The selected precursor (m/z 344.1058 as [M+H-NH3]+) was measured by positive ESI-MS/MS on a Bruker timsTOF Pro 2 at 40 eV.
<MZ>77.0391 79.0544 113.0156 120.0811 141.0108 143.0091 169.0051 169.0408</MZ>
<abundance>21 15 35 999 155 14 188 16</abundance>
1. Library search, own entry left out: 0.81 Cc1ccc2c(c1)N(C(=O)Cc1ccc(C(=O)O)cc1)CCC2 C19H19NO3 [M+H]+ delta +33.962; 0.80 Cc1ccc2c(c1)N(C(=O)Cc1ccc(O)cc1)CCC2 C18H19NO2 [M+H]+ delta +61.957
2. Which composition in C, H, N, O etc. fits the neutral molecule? C19H21ClN2O3
3. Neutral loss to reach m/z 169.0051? C11H13NO
4. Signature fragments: 77.0391 = phenyl
5. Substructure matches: amide; benzene ring; aryl chloride
6. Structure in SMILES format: CCOc1c(Cl)cccc1CC(=O)NC(C)(C(N)=O)c1ccccc1
